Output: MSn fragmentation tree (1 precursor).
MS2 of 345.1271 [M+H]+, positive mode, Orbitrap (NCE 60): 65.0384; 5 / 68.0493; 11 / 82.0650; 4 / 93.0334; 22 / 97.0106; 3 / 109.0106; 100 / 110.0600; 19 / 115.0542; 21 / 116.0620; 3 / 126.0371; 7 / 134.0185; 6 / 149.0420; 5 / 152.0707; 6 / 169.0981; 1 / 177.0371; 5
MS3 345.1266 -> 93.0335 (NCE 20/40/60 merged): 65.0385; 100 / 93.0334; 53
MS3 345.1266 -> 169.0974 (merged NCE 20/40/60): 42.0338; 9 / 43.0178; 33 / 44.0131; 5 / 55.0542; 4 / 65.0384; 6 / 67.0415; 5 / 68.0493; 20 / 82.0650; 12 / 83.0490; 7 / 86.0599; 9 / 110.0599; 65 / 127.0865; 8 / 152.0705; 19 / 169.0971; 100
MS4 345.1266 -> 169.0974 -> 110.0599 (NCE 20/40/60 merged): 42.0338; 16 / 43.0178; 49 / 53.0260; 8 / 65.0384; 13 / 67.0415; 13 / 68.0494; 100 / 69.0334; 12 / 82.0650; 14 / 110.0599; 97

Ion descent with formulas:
C18H21N2O3S+ -(C12H16N2O2S)-> C6H5O+
C18H21N2O3S+ -(C10H8OS)-> C8H13N2O2+ -(C2H5NO)-> C6H8NO+
formula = C18H20N2O3S
smiles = O=C(CCc1c(C)noc1C)NCC(c1ccsc1)c1ccco1
